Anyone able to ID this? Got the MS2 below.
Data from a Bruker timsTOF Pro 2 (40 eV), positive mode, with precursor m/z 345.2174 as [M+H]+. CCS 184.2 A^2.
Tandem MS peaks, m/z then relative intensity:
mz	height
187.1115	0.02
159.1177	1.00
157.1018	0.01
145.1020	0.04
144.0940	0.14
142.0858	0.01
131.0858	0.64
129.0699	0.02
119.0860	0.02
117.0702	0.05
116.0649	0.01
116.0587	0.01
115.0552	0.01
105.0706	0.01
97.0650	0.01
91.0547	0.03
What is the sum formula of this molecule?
C20H28N2O3
Give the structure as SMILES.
Cc1cc(C)cc(C2(C(=O)NCC3(C(N)=O)CCOCC3)CCC2)c1
